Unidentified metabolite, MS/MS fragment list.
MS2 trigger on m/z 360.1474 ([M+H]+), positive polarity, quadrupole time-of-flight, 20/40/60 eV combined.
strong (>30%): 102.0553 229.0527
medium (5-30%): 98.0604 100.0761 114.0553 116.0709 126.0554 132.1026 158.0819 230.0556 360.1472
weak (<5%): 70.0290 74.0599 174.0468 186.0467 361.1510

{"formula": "C17H18FN5O3", "rdbe": "11", "smiles": "COCC1CN(C(=O)Nc2ccn(-c3cccc(F)c3C#N)n2)CCO1", "name": "N-[1-(2-cyano-3-fluorophenyl)-1H-pyrazol-3-yl]-2-(methoxymethyl)morpholine-4-carboxamide"}
